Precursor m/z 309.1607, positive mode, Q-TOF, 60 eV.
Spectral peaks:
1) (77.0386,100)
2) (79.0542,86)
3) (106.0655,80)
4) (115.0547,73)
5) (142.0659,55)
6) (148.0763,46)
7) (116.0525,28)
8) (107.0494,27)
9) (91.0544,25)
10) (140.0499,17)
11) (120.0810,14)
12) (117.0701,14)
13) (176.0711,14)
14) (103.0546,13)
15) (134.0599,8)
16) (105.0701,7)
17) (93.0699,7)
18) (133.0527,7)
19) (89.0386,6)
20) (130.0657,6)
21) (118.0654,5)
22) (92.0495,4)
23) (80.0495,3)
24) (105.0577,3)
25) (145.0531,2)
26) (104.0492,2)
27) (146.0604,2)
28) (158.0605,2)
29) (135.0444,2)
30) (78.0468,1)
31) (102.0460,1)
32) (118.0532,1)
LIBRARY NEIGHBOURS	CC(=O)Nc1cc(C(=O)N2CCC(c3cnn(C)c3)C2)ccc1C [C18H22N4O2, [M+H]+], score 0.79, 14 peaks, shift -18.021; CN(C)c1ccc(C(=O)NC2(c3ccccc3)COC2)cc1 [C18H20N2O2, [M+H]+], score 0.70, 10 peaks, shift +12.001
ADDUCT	[M+H]+
FORMULA	C19H20N2O2
FRAGMENTS	106.0655 C7H8N+, 79.0542 C6H7+, 77.0386 C6H5+
NAME	N-[2-methyl-5-(1,2,3,4-tetrahydroisoquinoline-2-carbonyl)phenyl]acetamide
SMILES	CC(=O)Nc1cc(C(=O)N2CCc3ccccc3C2)ccc1C
